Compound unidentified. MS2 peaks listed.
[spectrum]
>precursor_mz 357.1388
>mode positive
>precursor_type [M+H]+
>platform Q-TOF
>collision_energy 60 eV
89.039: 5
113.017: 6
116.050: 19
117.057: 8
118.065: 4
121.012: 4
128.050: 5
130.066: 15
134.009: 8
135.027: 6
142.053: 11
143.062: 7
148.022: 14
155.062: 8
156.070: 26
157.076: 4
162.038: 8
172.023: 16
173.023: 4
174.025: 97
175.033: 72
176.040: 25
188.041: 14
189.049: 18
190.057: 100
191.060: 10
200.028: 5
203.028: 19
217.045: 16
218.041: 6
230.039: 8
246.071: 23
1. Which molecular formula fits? C18H20N4O2S
2. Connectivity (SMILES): CC#CCN(CC(=O)NC)C(=O)c1cccc(-n2ccnc2SC)c1
